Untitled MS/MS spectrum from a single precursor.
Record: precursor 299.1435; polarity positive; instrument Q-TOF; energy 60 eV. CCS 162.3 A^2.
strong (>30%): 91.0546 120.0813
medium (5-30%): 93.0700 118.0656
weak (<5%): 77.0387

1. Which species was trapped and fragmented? [M+H]+
2. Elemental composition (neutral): C14H22N2O3S
3. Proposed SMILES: CCN(CC)C(=O)CN(c1ccccc1C)S(C)(=O)=O
